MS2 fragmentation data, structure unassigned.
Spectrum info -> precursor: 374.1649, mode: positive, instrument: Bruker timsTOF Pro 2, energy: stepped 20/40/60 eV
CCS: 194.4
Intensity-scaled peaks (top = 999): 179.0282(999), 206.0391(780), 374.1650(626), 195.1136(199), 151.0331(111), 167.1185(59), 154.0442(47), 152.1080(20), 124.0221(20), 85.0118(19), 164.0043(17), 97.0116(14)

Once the [M+H]+ adduct is accounted for, M = 374.1649 - 1.0073 = 373.1576 Da.
Of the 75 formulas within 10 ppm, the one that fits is C18H23N5O2S (+1.0 ppm, RDBE 10).
Interpretation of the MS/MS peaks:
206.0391 C9H8N3OS+, loss of C9H16N2O
195.1136 C10H15N2O2+, loss of C8H9N3S
167.1185 C9H15N2O+, loss of C9H9N3OS
Substructure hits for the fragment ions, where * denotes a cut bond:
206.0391 *C(=O)c1cnn(-c2nc(CC)cs2)c1
195.1136 *C(=O)N1CCC2(CCN(C)C2=O)CC1
167.1185 *N1CCC2(CC1)CCN(C)C2=O
The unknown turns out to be 8-[1-(4-ethyl-1,3-thiazol-2-yl)-1H-pyrazole-4-carbonyl]-2-methyl-2,8-diazaspiro[4.5]decan-1-one; its formula is C18H23N5O2S and its SMILES is CCc1csc(-n2cc(C(=O)N3CCC4(CCN(C)C4=O)CC3)cn2)n1.
